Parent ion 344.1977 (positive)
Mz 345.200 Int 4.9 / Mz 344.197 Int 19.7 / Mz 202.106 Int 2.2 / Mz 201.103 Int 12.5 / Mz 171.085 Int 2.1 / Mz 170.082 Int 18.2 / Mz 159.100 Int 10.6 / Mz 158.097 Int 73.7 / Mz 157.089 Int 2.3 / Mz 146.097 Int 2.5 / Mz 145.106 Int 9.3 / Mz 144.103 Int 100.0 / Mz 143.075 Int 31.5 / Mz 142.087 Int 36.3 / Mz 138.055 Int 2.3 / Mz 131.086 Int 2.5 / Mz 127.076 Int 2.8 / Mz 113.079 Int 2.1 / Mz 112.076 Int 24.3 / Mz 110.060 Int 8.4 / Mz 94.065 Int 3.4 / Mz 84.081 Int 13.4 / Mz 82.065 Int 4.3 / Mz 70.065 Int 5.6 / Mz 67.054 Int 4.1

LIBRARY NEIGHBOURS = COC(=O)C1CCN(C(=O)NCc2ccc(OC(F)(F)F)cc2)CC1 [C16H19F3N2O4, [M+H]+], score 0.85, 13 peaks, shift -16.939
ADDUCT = [M+H]+
NEUTRAL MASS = 343.1896
FORMULA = C19H25N3O3
FRAGMENTS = 158.097 C11H12N+; 144.103 C7H14NO2+; 143.075 C10H9N+; 142.087 C7H12NO2+; 112.076 C6H10NO+
DIAGNOSTIC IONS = 84.081 = tetrahydropyridinium (piperidine type)
SMILES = COC(=O)C1CCN(C(=O)NCCc2c[nH]c3c(C)cccc23)CC1
INSTRUMENT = Bruker timsTOF Pro 2
COLLISION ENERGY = 20/40/60 eV combined
CCS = 179.3
